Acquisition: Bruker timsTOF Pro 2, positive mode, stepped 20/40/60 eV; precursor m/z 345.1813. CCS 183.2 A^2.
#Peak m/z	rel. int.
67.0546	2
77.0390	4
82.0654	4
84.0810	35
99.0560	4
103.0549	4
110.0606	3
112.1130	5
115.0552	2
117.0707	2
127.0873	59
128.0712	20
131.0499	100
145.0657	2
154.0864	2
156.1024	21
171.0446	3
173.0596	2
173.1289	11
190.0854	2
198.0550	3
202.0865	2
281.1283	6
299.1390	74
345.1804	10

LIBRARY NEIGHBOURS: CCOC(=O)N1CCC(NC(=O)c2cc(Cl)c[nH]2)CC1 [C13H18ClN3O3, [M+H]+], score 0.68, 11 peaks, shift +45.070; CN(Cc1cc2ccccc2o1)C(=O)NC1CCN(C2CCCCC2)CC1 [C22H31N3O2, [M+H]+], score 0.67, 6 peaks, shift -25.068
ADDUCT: [M+H]+
FORMULA: C19H24N2O4
FRAGMENTS: 299.1390 C17H19N2O3+; 156.1024 C8H14NO2+; 131.0499 C9H7O+; 127.0873 C6H11N2O+; 84.0810 C5H10N+
NEUTRAL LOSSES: C2H6O (ethanol) to 299.1390
DIAGNOSTIC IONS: 84.0810 = tetrahydropyridinium (piperidine type), 77.0390 = phenyl
SMILES: CCOC(=O)N1CCC(NC(=O)CCc2cc3ccccc3o2)CC1
